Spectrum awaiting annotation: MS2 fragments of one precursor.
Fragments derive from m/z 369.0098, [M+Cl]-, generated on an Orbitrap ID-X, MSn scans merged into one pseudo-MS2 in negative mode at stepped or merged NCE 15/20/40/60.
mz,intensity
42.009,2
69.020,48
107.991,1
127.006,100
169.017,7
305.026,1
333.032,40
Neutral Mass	334.0404
Formula	C13H11ClN6OS
Smiles	O=C(CC(c1ccsc1)n1cnnn1)Nc1ccc(Cl)cn1
